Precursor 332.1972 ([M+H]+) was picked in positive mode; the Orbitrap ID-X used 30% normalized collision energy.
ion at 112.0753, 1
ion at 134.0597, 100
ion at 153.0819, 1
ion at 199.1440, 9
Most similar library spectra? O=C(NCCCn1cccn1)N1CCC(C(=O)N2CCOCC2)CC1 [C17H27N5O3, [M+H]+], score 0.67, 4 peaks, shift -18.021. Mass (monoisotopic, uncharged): 331.1896. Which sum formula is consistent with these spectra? C18H25N3O3. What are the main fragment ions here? 199.1440 C10H19N2O2+, 134.0597 C8H8NO+. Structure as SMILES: CNc1ccccc1C(=O)N1CCC(C(=O)N2CCOCC2)CC1.
